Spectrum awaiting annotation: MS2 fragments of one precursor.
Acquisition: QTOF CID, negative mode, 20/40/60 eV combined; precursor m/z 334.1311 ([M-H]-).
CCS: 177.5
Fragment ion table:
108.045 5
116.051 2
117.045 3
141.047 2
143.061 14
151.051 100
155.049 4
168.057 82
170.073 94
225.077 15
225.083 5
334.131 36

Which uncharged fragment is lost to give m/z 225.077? C6H7NO. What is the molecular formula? C18H17N5O2. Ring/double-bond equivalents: 13. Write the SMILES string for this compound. O=C(c1ocnc1C1CC1)N1CCc2nc[nH]c2C1c1cccnc1.
